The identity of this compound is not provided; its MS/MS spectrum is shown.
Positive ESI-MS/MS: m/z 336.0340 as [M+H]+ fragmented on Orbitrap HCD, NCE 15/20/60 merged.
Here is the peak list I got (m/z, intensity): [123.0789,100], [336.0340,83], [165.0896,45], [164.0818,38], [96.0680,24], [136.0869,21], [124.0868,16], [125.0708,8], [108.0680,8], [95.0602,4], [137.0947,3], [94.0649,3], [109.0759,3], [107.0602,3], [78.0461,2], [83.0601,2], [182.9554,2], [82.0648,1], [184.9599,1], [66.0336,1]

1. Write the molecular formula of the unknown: C14H14BrN3O2
2. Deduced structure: c1(OCC(=O)Nc2nc(C)cc(C)n2)ccc(Br)cc1
